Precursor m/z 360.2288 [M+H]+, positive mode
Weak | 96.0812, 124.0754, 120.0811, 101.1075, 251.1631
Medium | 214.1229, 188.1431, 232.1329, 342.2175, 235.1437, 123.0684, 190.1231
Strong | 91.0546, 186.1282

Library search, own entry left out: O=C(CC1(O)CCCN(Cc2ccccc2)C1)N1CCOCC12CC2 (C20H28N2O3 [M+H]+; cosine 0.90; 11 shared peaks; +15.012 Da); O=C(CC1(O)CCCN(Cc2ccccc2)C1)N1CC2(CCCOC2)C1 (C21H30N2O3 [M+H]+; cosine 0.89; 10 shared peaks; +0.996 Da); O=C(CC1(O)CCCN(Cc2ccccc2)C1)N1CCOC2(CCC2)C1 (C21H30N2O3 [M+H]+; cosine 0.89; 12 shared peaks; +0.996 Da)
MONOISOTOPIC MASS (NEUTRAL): 359.2209
MolecularFormula: C20H29N3O3
Peak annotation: 214.1229 C14H16NO+; 186.1282 C13H16N+; 91.0546 C7H7+
Which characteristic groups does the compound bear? amide; lactam; alcohol; tertiary amine; benzene ring; piperidine; piperazine
Tentative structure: CC1(C)C(=O)NCCN1C(=O)CC1(O)CCCN(Cc2ccccc2)C1
MS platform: Bruker timsTOF Pro 2
CE: 40 eV
Collision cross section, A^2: 190.3
